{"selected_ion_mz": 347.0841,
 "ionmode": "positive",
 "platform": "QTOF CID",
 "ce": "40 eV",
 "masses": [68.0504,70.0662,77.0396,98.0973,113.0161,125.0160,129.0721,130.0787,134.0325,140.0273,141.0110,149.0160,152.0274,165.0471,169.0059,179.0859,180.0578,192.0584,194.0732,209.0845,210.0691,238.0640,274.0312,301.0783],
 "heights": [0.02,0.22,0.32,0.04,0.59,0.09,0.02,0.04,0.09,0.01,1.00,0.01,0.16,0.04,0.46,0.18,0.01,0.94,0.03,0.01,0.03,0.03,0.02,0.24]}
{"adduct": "[M+H]+", "neutral_mass": "346.0754", "precursor_ion": "C14H20ClN2O4S+", "fragments": "192.0584 C11H11ClN+; 169.0059 C6H5N2O2S+; 141.0110 C5H5N2OS+; 113.0161 C4H5N2S+; 77.0396 C6H5+", "diagnostic_ions": "125.0160 = chlorobenzyl, 77.0396 = phenyl, 70.0662 = pyrrolinium (proline/pyrrolidine immonium)", "formula": "C14H19ClN2O4S", "rdbe": "6", "groups": "carboxylic acid; tertiary amine; sulfonamide; benzene ring; pyrrolidine; aryl chloride", "smiles": "CCNS(=O)(=O)C1CCN(C(C(=O)O)c2cccc(Cl)c2)C1"}
